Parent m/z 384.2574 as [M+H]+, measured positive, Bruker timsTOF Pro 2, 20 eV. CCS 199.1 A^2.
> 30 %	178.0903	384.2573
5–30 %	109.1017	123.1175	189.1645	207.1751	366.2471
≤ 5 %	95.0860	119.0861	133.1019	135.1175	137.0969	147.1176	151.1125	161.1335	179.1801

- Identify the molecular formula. C21H37NO3S
- Structure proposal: C1CN(C(=O)C2CC23CCC(C(C)(C)CC)CC3)CCC1S(=O)(=O)CC
